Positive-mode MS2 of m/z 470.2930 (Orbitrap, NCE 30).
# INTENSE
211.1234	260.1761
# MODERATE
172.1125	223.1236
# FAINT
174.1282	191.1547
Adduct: [M+H]+
Candidate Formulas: C26H44FNOS2 (+1.9 ppm), C25H41ClFN3O2 (-3.0 ppm), C29H35N5O (+3.3 ppm); 36 CHNOPSFCl formulas within 5 ppm
Formula: C29H35N5O
Fragments: 260.1761 C15H22N3O+, 223.1236 C15H15N2+, 211.1234 C14H15N2+, 191.1547 C12H19N2+, 172.1125 C12H14N+
Class: Organoheterocyclic compounds > Piperidines > Benzylpiperidines
Groups: amide; tertiary amine; benzene ring; piperidine; pyrazole
Smiles: Cc1ccc(-n2cc(C3=CCN(CC(=O)NC4CCN(Cc5ccccc5)CC4)CC3)cn2)cc1
Name: N-(1-BENZYLPIPERIDIN-4-YL)-2-{4-[1-(4-METHYLPHENYL)-1H-PYRAZOL-4-YL]-1,2,3,6-TETRAHYDROPYRIDIN-1-YL}ACETAMIDE
